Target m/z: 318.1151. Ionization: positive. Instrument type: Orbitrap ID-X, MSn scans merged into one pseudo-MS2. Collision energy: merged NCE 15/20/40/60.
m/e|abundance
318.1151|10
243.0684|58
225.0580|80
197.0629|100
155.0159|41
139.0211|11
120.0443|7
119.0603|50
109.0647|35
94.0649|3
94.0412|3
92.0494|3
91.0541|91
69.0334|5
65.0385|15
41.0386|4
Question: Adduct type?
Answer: [M+H]+
Question: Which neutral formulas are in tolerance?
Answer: C11H20N5O2PS (+0.9 ppm), C17H19NO3S (-2.3 ppm), C11H18F3NO6 (-2.5 ppm), C11H24ClNO5S (+4.6 ppm); 24 CHNOPSFCl formulas within 5 ppm
Question: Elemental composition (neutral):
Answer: C17H19NO3S
Question: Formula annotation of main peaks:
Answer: 225.0580 C11H13O3S+; 197.0629 C10H13O2S+; 155.0159 C7H7O2S+; 139.0211 C7H7OS+; 120.0443 C7H6NO+; 91.0541 C7H7+; 69.0334 C4H5O+; 41.0386 C3H5+
Question: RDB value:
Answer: 9
Question: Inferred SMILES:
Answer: O=C(CCCS(=O)(=O)c1ccc(C)cc1)Nc1ccccc1
Question: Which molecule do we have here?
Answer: N-phenyl-4-tosylbutanamide
